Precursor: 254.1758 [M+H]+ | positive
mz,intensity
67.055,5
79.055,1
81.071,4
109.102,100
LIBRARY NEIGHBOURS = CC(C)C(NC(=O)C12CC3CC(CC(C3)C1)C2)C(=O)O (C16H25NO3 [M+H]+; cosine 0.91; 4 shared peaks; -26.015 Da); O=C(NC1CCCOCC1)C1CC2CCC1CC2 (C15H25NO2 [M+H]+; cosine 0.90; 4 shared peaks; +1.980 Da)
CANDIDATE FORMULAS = C7H23N7OS (+0.2 ppm), C14H23NO3 (+2.9 ppm), C12H25F2NS (+3.7 ppm), C9H24ClN5O (+6.3 ppm), C7H20FN7O2 (+9.0 ppm); 8 CHNOPSFCl formulas within 10 ppm
FORMULA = C14H23NO3
NAME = propan-2-yl 2-({bicyclo[2.2.2]octan-2-yl}formamido)acetate
SMILES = C12CCC(CC1)CC2C(=O)NCC(=O)OC(C)C
INSTRUMENT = Bruker timsTOF Pro 2
COLLISION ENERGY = 40 eV
CCS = 165.0
